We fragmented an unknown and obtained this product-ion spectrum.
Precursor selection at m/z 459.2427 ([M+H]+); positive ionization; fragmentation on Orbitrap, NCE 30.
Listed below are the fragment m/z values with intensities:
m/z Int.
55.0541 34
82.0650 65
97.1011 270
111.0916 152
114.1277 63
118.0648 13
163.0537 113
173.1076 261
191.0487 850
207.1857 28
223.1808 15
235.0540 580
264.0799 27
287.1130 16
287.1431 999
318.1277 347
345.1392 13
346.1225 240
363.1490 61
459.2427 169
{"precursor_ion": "C24H35N4O3S+", "formula": "C24H34N4O3S", "smiles": "Cc1nn(-c2ccccc2)c(C)c1S(=O)(=O)N1CCC(C(=O)NC2CCCCCC2)CC1"}
